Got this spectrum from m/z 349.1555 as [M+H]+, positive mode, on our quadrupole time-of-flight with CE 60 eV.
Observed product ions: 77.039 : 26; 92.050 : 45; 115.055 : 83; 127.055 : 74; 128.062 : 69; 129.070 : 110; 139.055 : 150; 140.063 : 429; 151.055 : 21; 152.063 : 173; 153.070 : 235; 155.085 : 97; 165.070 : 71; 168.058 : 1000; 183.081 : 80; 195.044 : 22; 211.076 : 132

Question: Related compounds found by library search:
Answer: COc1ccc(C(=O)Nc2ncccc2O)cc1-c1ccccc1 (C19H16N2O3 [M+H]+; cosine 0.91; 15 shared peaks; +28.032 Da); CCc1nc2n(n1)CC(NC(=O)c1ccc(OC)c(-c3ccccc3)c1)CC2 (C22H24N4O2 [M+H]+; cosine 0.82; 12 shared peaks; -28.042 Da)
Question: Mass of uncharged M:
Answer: 348.1474
Question: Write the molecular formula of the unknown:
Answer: C21H20N2O3
Question: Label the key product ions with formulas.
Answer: 211.076 C14H11O2+; 183.081 C13H11O+; 168.058 C12H8O+; 155.085 C12H11+; 153.070 C12H9+; 152.063 C12H8+; 140.063 C11H8+; 139.055 C11H7+
Question: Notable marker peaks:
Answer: 77.039 = phenyl
Question: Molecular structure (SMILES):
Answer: COc1ccc(C(=O)Nc2nc(C)ccc2OC)cc1-c1ccccc1
